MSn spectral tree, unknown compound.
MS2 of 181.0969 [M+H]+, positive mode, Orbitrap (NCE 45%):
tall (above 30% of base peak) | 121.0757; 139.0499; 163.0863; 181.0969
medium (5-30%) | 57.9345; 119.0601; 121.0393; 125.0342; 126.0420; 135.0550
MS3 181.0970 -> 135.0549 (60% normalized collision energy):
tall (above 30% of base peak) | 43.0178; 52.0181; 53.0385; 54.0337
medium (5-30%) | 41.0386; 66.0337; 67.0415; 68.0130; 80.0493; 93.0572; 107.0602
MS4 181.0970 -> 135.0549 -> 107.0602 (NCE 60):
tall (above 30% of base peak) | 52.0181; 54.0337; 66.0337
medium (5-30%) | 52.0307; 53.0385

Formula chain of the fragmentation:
C9H13N2O2+ -(C2H6O)-> C7H7N2O+ -(CO)-> C6H7N2+
- State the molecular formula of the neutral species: C9H12N2O2
- Propose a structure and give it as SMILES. CC1CCCc2ncc(C(=O)O)n21
